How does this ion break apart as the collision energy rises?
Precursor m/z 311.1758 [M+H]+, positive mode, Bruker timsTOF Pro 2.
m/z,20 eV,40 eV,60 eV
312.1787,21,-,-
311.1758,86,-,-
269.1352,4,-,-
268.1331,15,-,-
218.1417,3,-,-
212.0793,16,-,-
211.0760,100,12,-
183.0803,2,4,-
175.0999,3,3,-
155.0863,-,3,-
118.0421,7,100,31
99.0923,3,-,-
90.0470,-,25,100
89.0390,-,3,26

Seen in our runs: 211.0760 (C14H11O2+) tops the low-energy scan, 90.0470 (C7H6+) tops the high-energy scan.
{"fragments": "268.1331 C17H18NO2+, 211.0760 C14H11O2+, 118.0421 C8H6O+, 90.0470 C7H6+, 89.0390 C7H5+", "formula": "C19H22N2O2", "smiles": "C1CNCCN(C(=O)c2ccc(COc3ccccc3)cc2)C1"}
